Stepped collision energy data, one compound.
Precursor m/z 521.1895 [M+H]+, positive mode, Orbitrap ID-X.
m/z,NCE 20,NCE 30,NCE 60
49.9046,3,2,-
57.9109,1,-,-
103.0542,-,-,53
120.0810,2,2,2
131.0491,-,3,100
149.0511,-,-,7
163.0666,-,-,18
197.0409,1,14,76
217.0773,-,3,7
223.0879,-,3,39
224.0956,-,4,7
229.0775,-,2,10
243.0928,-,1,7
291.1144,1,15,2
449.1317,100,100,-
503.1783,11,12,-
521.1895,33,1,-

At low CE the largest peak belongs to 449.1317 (C22H20F3N2O5+); by high CE, 131.0491 (C9H7O+) is largest.
Predicted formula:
C26H27F3N2O6
Q: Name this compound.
Tezacaftor
Output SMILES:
CC(C)(CO)c1cc2cc(NC(=O)C3(c4ccc5c(c4)OC(F)(F)O5)CC3)c(F)cc2n1CC(O)CO
